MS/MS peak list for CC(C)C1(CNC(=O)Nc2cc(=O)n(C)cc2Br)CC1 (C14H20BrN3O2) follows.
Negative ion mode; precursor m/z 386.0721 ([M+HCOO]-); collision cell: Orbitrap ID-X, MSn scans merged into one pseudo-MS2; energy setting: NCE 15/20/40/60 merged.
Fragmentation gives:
(200.967 1.000) [C6H6BrN2O-], (340.066 0.751) [C14H19BrN3O2-], (121.041 0.460) [C6H5N2O-], (106.017 0.242), (78.919 0.125) [Br-]
